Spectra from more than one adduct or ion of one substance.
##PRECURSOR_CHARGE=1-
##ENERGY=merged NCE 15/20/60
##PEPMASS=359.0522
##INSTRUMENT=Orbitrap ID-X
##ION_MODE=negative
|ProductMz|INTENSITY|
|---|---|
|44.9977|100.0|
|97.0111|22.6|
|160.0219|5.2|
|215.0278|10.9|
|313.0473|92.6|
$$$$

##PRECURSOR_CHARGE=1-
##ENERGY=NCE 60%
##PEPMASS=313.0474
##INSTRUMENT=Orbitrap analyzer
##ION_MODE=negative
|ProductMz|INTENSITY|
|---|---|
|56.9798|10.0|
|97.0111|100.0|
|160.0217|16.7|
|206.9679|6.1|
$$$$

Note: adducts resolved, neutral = 314.0540 from 359.0522 as [M+HCOO]-; 314.0547 from 313.0474 as [M-H]-.
Question: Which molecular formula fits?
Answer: C16H14N2OS2
Question: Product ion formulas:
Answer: from the [M-H]- precursor, 97.0111 C5H5S-
Question: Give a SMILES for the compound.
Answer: Cc1ccc(C(=O)NCc2cncc(-c3cccs3)c2)s1
